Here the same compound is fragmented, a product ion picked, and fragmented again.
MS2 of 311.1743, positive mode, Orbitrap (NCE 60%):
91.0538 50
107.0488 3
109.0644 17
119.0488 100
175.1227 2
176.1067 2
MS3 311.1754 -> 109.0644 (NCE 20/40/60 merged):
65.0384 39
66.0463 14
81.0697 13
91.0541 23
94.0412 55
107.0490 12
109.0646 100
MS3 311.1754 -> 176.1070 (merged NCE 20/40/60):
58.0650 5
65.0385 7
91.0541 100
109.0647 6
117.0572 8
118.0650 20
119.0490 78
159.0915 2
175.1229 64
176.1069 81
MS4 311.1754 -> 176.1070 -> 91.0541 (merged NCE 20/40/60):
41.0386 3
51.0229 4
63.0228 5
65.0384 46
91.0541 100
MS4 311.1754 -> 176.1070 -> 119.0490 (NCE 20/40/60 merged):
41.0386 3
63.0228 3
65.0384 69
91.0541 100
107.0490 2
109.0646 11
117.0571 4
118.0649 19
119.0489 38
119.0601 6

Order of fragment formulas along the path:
C19H23N2O2+ -(C8H9NO)-> C11H14NO+ -(C4H7NO)-> C7H7+
C19H23N2O2+ -(C8H9NO)-> C11H14NO+ -(C3H7N)-> C8H7O+
Adduct: [M+H]+
Formula: C19H22N2O2
Smiles: N(CC(C)NC(=O)c1ccccc1C)C(=O)c1ccccc1C
